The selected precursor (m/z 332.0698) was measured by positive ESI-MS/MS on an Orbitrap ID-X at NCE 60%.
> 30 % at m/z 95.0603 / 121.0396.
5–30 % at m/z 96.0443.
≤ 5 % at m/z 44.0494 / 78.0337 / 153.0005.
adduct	[M+H]+
neutral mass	331.0627
formula	C15H13N3O4S
fragments	121.0396 C6H5N2O+, 95.0603 C5H7N2+
rdbe	11
class	Benzothiazines
smiles	CN1C(C(=O)Nc2ccccn2)=C(O)c2ccccc2S1(=O)=O
name	piroxicam
